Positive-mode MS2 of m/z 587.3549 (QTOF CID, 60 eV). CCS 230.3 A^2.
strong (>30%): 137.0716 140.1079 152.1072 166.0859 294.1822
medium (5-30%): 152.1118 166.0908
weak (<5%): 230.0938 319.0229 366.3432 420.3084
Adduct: [2M+H]+
Formula: C15H23N3O3
Smiles: N1(C(=O)c2c(C)nn(C)c2C)CCCC(CCC(=O)O)C1
Name: 3-[1-(1,3,5-trimethyl-1H-pyrazole-4-carbonyl)piperidin-3-yl]propanoic acid
